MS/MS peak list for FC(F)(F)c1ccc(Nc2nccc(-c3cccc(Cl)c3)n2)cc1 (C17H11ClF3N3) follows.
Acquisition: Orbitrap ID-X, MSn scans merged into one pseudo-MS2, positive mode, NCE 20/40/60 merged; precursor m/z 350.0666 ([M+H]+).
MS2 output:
strong (>30%): 350.0668 [C17H12ClF3N3+] 189.0215 [C10H6ClN2+] 137.0153 126.0276 75.0229 [C6H3+] 280.0640 [C16H11ClN3+] 102.0464
